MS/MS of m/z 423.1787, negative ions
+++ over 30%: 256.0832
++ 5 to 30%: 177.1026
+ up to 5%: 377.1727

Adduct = [M+HCOO]-
Formula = C20H22N6O2
Groups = amide, urea, benzene ring, pyridine, imidazole
Smiles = Cc1cccc(C)c1NC(=O)CNC(=O)NCc1ccnc(-n2ccnc2)c1
Instrument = Orbitrap ID-X
Collision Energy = 20% (normalized)
